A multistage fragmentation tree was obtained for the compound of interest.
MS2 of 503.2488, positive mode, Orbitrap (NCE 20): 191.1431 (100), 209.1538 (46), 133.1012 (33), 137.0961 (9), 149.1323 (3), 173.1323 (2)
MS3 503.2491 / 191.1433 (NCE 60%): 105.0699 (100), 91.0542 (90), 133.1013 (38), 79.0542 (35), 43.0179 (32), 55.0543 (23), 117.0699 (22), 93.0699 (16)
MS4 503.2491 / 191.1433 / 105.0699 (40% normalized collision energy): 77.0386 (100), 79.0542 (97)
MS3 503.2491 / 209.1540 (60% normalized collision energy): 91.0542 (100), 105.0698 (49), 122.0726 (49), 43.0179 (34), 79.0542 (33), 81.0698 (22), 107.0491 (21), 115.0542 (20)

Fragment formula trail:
C24H39O11+, minus C11H20O10 gives C13H19O+, minus C5H10O gives C8H9+
C24H39O11+, minus C11H18O9 gives C13H21O2+
{"adduct": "[M+H]+", "formula": "C24H38O11", "class": "Lipids and lipid-like molecules > Fatty Acyls > Fatty acyl glycosides", "smiles": "CC1=CC(=O)CC(C)(C)C1C=CC(C)OC1OC(CO)C(O)C(O)C1OC1OCC(O)(CO)C1O", "name": "Salvionoside B"}
